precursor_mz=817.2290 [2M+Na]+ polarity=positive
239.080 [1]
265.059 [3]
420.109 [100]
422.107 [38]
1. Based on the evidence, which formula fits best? C21H20ClN3O3
2. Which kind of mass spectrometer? Bruker timsTOF Pro 2
3. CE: stepped 20/40/60 eV
4. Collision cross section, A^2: 266.6
